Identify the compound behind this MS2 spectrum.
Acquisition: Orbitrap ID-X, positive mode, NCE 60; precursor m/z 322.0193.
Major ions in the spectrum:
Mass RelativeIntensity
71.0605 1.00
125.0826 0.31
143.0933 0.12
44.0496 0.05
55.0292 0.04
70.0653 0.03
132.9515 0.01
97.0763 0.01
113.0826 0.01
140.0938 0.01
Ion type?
[M+H]+
What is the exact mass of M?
321.0121
Precursor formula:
C9H13ClN5O2S2+
Identify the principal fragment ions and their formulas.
125.0826 C5H9N4+, 44.0496 C2H6N+
Formula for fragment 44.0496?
C2H6N+
To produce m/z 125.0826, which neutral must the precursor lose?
C4H4ClNO2S2
What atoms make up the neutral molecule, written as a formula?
C9H12ClN5O2S2
DBE:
6
Please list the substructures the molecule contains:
aniline nitrogen, sulfonamide, thiophene, aryl chloride
Structural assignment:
CN(C)c1n[nH]c(CNS(=O)(=O)c2sccc2Cl)n1
